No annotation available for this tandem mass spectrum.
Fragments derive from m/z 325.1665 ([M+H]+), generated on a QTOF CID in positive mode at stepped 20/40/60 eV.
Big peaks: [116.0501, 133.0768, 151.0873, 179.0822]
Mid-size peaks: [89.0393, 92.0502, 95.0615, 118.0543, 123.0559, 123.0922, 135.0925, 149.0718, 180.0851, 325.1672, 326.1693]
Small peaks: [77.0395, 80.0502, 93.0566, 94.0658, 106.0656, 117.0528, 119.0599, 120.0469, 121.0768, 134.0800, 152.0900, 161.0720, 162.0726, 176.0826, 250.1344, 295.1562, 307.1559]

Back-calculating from [M+H]+, 325.1665 - 1.0073 yields a neutral mass of 324.1592 Da.
Entry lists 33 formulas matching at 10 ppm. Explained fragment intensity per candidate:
C15H21FN4O3 -1.7 ppm, 86%
C18H20N4O2 +1.8 ppm, 87%
C16H25N2O3P -3.3 ppm, 84%
C15H24N4O2S -8.6 ppm, 87%
Result: C18H20N4O2 (+1.8 ppm, RDBE 11). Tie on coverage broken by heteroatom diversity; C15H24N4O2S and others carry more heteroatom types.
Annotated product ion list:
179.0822 C9H11N2O2+, loss of C9H10N2
151.0873 C8H11N2O+, loss of C10H10N2O
149.0718 C8H9N2O+, loss of C10H12N2O
133.0768 C8H9N2+, loss of C10H12N2O2
123.0559 C6H7N2O+, loss of C12H14N2O
116.0501 C8H6N+, loss of C10H15N3O2
92.0502 C6H6N+, loss of C12H15N3O2
The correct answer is N-[(3-cyanophenyl)methyl]-N,1-dimethyl-3-(oxolan-3-yl)-1H-pyrazole-4-carboxamide, C18H20N4O2, SMILES c1(C2CCOC2)nn(C)cc1C(=O)N(C)Cc1cccc(C#N)c1.
Without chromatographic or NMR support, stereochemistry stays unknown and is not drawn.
